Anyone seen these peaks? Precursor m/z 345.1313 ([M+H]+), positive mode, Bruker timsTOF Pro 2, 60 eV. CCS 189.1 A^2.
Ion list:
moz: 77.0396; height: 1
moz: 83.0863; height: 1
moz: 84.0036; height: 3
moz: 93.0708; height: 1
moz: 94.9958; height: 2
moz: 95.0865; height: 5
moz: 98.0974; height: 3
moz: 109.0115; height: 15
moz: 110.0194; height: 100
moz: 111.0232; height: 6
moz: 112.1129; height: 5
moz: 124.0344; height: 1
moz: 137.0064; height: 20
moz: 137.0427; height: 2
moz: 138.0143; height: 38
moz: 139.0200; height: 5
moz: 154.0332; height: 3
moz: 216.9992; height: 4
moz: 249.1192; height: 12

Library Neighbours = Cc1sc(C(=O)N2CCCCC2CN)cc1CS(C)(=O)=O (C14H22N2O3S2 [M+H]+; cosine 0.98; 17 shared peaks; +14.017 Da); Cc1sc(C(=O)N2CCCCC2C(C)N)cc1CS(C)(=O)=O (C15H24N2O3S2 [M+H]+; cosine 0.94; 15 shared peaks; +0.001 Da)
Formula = C15H24N2O3S2
Fragments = 249.1192 C14H19NOS+, 138.0143 C7H6OS+, 137.0064 C7H5OS+, 110.0194 C6H6S+, 109.0115 C6H5S+
Smiles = Cc1sc(C(=O)N2CCCC(C)C2CN)cc1CS(C)(=O)=O
Name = 1-{1-[4-(methanesulfonylmethyl)-5-methylthiophene-2-carbonyl]-3-methylpiperidin-2-yl}methanamine
